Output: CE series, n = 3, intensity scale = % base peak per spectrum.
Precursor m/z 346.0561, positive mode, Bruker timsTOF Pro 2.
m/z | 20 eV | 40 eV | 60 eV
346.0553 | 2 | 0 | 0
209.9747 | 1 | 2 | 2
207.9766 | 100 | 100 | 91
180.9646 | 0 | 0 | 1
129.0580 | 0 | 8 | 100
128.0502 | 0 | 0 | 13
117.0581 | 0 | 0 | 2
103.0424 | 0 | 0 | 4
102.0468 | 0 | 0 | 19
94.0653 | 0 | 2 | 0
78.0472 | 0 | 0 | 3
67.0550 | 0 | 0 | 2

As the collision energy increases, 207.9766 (C9H7BrN+) gives way to 129.0580 (C9H7N+) as the dominant ion.
Give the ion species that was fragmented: [M+H]+. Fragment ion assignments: 207.9766 C9H7BrN+, 129.0580 C9H7N+, 128.0502 C9H6N+. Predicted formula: C16H16BrN3O. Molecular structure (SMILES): N#CC1(C(=O)NCc2cc3cc(Br)ccc3[nH]2)CCCC1.
